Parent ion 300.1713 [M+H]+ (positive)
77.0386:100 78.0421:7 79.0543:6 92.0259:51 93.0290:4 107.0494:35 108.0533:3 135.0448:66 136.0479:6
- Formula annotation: C17H21N3O2
- What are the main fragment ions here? 135.0448 C8H7O2+; 107.0494 C7H7O+; 77.0386 C6H5+
- Annotation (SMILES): COc1ccc(C(=O)N2CCCC(c3cc(C)[nH]n3)C2)cc1
- Assigned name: 1-(4-methoxybenzoyl)-3-(5-methyl-1H-pyrazol-3-yl)piperidine
- Instrument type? Bruker timsTOF Pro 2
- Which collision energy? 60 eV
- Collision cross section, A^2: 171.5
